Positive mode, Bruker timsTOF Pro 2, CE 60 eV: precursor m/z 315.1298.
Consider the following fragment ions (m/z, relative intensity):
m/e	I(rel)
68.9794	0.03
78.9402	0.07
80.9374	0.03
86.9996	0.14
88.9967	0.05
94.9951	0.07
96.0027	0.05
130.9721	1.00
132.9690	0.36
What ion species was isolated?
[M+H]+
Mass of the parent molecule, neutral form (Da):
314.1220
Formula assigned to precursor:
C15H24ClN2OS+
Assign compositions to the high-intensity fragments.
130.9721 C5H4ClS+, 96.0027 C5H4S+, 94.9951 C5H3S+
m/z 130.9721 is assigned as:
C5H4ClS+
How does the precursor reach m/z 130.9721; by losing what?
C10H20N2O
Formula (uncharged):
C15H23ClN2OS
How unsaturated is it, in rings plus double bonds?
5
Structural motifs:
amide; tertiary amine; piperidine; thiophene; aryl chloride
Any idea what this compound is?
N-{1-[(5-chlorothiophen-2-yl)methyl]piperidin-4-yl}pentanamide
Structure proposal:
CCCCC(=O)NC1CCN(Cc2ccc(Cl)s2)CC1
